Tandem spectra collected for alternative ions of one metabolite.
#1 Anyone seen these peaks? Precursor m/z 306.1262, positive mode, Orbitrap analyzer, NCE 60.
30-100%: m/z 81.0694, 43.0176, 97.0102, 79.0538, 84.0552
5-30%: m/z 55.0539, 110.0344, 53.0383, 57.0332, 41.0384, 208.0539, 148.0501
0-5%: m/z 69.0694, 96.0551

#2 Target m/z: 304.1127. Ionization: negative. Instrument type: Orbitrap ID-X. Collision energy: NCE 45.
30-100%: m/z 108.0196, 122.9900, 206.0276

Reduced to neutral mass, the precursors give 305.1189 from 306.1262 as [M+H]+; 305.1200 from 304.1127 as [M-H]-.
Formula	C15H19N3O2S
Fragments	from the [M+H]+ precursor, 97.0102 C5H5S+, 84.0552 C3H6N3+, 81.0694 C6H9+, 79.0538 C6H7+, 43.0176 C2H3O+
Smiles	O=C(Cc1ccsc1)Nc1cnn(CC2CCCCO2)c1
